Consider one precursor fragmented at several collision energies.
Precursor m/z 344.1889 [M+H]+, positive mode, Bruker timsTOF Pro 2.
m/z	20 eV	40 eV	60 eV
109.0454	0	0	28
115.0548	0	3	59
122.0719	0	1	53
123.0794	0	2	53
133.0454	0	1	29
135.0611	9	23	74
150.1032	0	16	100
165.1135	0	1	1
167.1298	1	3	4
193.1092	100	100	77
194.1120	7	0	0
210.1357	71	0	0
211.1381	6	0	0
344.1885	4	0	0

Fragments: 210.1357 C9H16N5O+, 193.1092 C9H13N4O+, 135.0611 C9H8F+, 133.0454 C9H6F+, 115.0548 C9H7+, 109.0454 C7H6F+
Formula: C18H22FN5O
Smiles: Cn1cnnc1C1CCN(C(=O)NC2CCc3c(F)cccc32)CC1
